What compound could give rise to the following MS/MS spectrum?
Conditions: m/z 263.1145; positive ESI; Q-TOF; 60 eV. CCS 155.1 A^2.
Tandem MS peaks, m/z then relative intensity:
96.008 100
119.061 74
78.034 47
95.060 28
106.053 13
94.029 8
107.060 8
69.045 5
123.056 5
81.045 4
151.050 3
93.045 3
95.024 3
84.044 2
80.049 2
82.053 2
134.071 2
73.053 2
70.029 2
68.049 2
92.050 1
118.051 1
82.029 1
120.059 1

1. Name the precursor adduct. [M+H]+
2. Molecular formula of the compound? C12H14N4O3
3. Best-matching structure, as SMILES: COC1CC(c2ncc[nH]2)N(C(=O)c2ccon2)C1
4. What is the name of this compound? 3-[(2S,4R)-2-(1H-imidazol-2-yl)-4-methoxypyrrolidine-1-carbonyl]-1,2-oxazole
